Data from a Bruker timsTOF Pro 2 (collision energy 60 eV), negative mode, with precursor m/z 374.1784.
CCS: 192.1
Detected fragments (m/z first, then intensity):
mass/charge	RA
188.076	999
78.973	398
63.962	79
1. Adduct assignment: [M-H]-
2. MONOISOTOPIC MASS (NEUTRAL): 375.1868
3. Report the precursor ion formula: C21H28NO3S-
4. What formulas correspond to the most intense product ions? 188.076 C8H14NO2S-, 78.973 HNO2S-, 63.962 O2S-
5. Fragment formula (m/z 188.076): C8H14NO2S-
6. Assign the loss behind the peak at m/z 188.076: C13H14O
7. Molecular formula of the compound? C21H29NO3S
8. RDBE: 8
9. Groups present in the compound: sulfonamide, benzene ring
10. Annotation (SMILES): c1cccc2c1CC1(CCOCC1)C2NS(=O)(=O)CC12CCC(CC1)C2
11. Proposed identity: 1-{bicyclo[2.2.1]heptan-1-yl}-N-{1,3-dihydrospiro[indene-2,4'-oxan]-3-yl}methanesulfonamide
